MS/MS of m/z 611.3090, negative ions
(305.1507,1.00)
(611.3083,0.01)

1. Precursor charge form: [2M-H]-
2. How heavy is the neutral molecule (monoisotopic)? 306.1580
3. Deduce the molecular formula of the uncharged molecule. C16H22N2O4
4. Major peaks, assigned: 305.1507 C16H21N2O4-
5. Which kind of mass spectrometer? Bruker timsTOF Pro 2
6. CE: 20 eV
7. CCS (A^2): 251.4
